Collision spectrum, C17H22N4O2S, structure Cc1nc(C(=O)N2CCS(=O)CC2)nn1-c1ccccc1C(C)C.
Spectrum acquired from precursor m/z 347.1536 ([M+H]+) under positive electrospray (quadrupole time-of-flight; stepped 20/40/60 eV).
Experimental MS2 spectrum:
mz <- c(347.1543, 329.1438, 271.1568, 246.1247, 228.1143, 227.1300, 159.0938, 158.0971, 143.0710, 131.0614, 119.0621, 118.0659, 117.0579, 115.0546, 102.0381, 91.0551)
intensity <- c(61, 40, 7, 5, 100, 3, 4, 9, 2, 2, 4, 4, 2, 3, 7, 16)
assignment <- c("C17H23N4O2S+", "C17H21N4OS+", "C15H19N4O+", NA, "C13H14N3O+", "C13H15N4+", NA, NA, NA, NA, NA, NA, NA, NA, "C4H8NS+", "C7H7+")
CCS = 180.7
